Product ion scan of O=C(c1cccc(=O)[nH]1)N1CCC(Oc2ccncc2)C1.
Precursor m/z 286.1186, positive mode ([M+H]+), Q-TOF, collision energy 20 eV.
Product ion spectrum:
94.0293:13[C5H4NO+] 96.0448:100[C5H6NO+] 122.0243:60[C6H4NO2+] 140.0362:2 191.0821:66[C10H11N2O2+] 286.1192:14[C15H16N3O3+]
CCS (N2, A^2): 169.8
